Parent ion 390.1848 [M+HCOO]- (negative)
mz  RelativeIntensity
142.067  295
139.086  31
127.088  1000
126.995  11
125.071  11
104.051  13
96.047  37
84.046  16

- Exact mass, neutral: 345.1864
- Elemental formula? C16H25F2N3O3
- What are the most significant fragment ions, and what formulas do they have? 142.067 C7H9FNO-, 139.086 C7H11N2O-, 127.088 C6H11N2O-
- Ring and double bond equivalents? 5
- List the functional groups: amide; piperazine
- Any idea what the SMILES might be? CC(=O)N1CCN(C(=O)CCNC(=O)C2CCC(F)(F)CC2)CC1
- Which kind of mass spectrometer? Bruker timsTOF Pro 2
- CE: 60 eV
- Collision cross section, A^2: 192.2
